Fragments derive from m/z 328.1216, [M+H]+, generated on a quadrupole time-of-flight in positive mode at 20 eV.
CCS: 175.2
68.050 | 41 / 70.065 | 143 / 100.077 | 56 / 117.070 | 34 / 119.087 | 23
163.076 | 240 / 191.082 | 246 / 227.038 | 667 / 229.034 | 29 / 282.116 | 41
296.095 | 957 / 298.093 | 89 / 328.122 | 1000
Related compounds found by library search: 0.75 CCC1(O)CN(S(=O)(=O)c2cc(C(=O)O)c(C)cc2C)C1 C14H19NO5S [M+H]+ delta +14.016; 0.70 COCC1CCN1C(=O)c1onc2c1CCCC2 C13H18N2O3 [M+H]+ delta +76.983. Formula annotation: C15H21NO5S. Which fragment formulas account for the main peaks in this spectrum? 296.095 C14H18NO4S+; 227.038 C10H11O4S+; 163.076 C10H11O2+; 100.077 C5H10NO+; 70.065 C4H8N+. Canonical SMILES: COC1CCN(S(=O)(=O)c2ccc(C(C)(C)C(=O)O)cc2)C1.
